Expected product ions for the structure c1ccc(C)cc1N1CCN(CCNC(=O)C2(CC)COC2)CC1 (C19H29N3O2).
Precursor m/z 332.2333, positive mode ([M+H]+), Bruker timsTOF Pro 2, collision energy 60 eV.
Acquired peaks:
126.092 / 100.0
83.049 / 21.0
134.097 / 5.6
118.065 / 4.7
119.073 / 3.8
91.054 / 2.9
